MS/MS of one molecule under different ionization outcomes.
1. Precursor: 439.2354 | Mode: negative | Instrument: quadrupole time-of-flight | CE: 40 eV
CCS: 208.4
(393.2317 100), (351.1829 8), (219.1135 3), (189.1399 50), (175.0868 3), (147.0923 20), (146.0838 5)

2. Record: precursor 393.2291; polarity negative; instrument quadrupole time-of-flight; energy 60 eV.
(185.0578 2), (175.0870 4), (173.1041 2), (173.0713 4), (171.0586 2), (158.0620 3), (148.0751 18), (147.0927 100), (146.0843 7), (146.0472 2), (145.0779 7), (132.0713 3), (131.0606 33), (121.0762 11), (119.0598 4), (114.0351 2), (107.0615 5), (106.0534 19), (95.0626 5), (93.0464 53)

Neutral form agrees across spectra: 394.2372 from 439.2354 as [M+HCOO]-; 394.2364 from 393.2291 as [M-H]-.
formula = C23H30N4O2
fragments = from the [M+HCOO]- precursor, 393.2317 C23H29N4O2-; 351.1829 C20H23N4O2-; 219.1135 C12H15N2O2-; 189.1399 C12H17N2-; 147.0923 C9H11N2-
smiles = CC(C)n1nccc1C12CCC(C1)C2C(=O)NCc1cccc(C(=O)N(C)C)c1
name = N-{[3-(dimethylcarbamoyl)phenyl]methyl}-1-[1-(propan-2-yl)-1H-pyrazol-5-yl]bicyclo[2.1.1]hexane-5-carboxamide
